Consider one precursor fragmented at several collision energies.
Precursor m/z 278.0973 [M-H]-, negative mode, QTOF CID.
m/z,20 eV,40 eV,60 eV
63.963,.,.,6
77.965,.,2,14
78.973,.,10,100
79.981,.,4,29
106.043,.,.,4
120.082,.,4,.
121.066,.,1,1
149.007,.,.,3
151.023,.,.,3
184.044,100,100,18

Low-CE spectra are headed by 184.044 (C8H10NO2S-); high-CE spectra are headed by 78.973 (HNO2S-).
fragments: 184.044 C8H10NO2S-, 79.981 H2NO2S-, 78.973 HNO2S-, 77.965 NO2S-
formula: C13H17N3O2S
smiles: CCc1ccccc1S(=O)(=O)NC(C)c1cc[nH]n1
